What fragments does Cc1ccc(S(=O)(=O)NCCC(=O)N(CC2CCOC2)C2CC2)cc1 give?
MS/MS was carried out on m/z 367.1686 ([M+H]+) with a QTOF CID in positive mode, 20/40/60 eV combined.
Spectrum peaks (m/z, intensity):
#Mass;abundance;annotation
367.1689;100;C18H27N2O4S+
91.0542;85;C7H7+
155.0166;72;C7H7O2S+
184.0431;31;C8H10NO2S+
142.1231;19;C8H16NO+
72.0807;17;C4H10N+
196.1336;6;C11H18NO2+
83.0489;4;C5H7O+
CCS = 185.7
